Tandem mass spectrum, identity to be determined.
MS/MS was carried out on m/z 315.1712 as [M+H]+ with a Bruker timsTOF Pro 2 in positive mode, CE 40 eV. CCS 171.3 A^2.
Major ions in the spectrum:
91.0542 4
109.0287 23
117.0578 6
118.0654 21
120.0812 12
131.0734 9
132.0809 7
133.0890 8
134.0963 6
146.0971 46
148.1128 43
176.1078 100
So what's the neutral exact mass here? 314.1630. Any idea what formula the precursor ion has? C18H23N2O3+. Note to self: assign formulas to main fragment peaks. 176.1078 C11H14NO+; 148.1128 C10H14N+; 146.0971 C10H12N+; 133.0890 C9H11N+; 131.0734 C9H9N+; 120.0812 C8H10N+; 118.0654 C8H8N+; 109.0287 C6H5O2+. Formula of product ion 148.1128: C10H14N+. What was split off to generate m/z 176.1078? C7H9NO2. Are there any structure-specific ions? 91.0542 = benzyl/tropylium. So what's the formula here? C18H22N2O3. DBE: 9. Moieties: amide; aniline nitrogen; benzene ring; morpholine; furan. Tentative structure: Cc1ccc(C(=O)N(C)Cc2ccccc2N2CCOCC2)o1.
